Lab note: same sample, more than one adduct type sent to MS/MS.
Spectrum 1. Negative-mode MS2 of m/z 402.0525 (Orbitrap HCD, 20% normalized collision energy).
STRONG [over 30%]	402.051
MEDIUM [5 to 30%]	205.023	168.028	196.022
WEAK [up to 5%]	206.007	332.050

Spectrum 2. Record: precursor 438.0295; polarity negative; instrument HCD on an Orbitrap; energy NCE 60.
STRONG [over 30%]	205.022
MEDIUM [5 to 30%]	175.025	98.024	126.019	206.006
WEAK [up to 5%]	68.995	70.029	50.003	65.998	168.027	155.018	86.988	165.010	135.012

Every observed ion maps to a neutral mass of 403.0598 from 402.0525 as [M-H]-; 403.0601 from 438.0295 as [M+Cl]-.
{"formula": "C13H11F6N3O5", "fragments": "from the [M+Cl]- precursor, 126.019 C5H4NO3-, 98.024 C4H4NO2-, 68.995 CF3-", "smiles": "CC(O)(CNC(=O)C(F)(F)F)C(=O)Nc1ccc([N+](=O)[O-])c(C(F)(F)F)c1", "name": "Topilutamide"}
